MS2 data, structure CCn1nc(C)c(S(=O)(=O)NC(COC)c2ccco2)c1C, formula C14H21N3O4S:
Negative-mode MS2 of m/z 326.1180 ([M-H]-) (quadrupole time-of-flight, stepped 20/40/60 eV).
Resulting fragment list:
| Ion m/z | Abundance (%) |
| --- | --- |
| 95.0613 | 5 |
| 123.0920 | 43 |
| 124.0424 | 2 |
| 187.0543 | 46 |
| 281.0823 | 4 |
| 326.1185 | 100 |
CCS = 172.6
